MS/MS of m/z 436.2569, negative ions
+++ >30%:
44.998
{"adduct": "[M+HCOO]-", "formula": "C20H33N5O3", "smiles": "C1(CNC(=O)N2CC(C)(CC)C2)CC(=O)N(CCOC)C1c1cnn(C)c1C", "instrument": "Orbitrap ID-X", "collision_energy": "NCE 60%"}
